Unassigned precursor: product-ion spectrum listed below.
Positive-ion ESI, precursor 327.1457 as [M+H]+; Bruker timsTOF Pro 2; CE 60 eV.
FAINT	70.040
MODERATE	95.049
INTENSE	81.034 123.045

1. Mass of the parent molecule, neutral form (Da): 326.1379
2. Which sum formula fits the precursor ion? C17H19N4O3+
3. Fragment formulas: 123.045 C7H7O2+; 95.049 C6H7O+; 81.034 C5H5O+
4. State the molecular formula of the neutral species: C17H18N4O3
5. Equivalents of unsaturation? 11
6. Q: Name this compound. 2,5-dimethyl-N-{3-[2-(1H-1,2,4-triazol-1-yl)ethoxy]phenyl}furan-3-carboxamide
7. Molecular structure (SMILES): Cc1cc(C(=O)Nc2cccc(OCCn3cncn3)c2)c(C)o1
